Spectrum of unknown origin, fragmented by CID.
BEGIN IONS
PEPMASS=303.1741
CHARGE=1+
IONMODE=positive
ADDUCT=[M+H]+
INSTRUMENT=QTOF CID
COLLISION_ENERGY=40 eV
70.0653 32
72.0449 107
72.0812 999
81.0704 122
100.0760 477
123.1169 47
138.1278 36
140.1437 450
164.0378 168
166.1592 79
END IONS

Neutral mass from [M+H]+: 303.1741 - 1.0073 = 302.1668 Da.
19 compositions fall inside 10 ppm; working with C14H26N2O3S (+1.4 ppm; RDBE 3).
Major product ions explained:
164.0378 C5H10NO3S+, loss of C9H17N
140.1437 C9H18N+, loss of C5H9NO3S
123.1169 C9H15+, loss of C5H12N2O3S
100.0760 C5H10NO+, loss of C9H17NO2S
81.0704 C6H9+, loss of C8H18N2O3S
72.0812 C4H10N+, loss of C10H17NO3S
72.0449 C3H6NO+, loss of C11H21NO2S
Fragmentation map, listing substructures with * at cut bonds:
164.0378 *S(=O)(=O)C(C)C(=O)N(C)C
140.1437 *N1CCCC2(CCCC2)C1
123.1169 *CCCC1(C*)CCCC1
100.0760 *C(C)C(=O)N(C)C
Solution: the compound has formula C14H26N2O3S and SMILES CC(C(=O)N(C)C)S(=O)(=O)N1CCCC2(CCCC2)C1.
A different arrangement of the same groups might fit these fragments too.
